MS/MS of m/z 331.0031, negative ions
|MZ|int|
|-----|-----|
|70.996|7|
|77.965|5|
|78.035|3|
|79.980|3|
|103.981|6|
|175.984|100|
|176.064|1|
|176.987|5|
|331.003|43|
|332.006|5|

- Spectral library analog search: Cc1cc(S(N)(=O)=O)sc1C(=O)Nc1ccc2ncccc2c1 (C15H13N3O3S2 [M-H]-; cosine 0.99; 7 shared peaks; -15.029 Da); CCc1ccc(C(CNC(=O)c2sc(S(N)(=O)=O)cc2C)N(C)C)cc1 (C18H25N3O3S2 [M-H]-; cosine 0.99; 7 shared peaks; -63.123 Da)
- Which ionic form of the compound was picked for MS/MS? [M-H]-
- Which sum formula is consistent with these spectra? C12H10F2N2O3S2
- What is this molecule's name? N-(3,4-difluorophenyl)-3-methyl-5-sulfamoylthiophene-2-carboxamide
- SMILES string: Cc1cc(S(N)(=O)=O)sc1C(=O)Nc1ccc(F)c(F)c1
- Instrument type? Bruker timsTOF Pro 2
- Which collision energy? stepped 20/40/60 eV
- Collision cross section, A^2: 168.7
